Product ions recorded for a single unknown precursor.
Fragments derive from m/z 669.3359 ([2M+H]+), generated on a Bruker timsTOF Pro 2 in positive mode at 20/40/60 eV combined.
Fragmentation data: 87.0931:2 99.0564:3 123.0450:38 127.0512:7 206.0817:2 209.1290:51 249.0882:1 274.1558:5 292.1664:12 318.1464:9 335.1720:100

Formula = C16H22N4O4
Smiles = Cc1cc(C(=O)N2CCN(C(=O)C3(NC(N)=O)CC3)CC2)c(C)o1
